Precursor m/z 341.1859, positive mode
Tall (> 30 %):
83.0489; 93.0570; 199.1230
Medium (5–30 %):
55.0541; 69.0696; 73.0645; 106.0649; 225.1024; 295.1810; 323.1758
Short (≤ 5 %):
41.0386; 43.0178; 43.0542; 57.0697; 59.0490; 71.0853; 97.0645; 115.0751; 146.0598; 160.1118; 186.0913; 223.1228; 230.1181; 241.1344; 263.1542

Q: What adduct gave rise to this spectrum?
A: [M+H]+
Q: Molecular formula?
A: C20H24N2O3
Q: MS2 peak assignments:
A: 323.1758 C20H23N2O2+; 225.1024 C14H13N2O+; 199.1230 C13H15N2+; 106.0649 C7H8N+; 93.0570 C6H7N+; 83.0489 C5H7O+; 73.0645 C4H9O+; 69.0696 C5H9+
Q: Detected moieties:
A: carboxylic acid; amide; benzene ring; pyridine
Q: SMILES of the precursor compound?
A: CC(C)(CC(=O)O)CC(=O)Nc1cccc(CCc2ccncc2)c1
Q: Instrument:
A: Orbitrap ID-X
Q: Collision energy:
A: 60% (normalized)
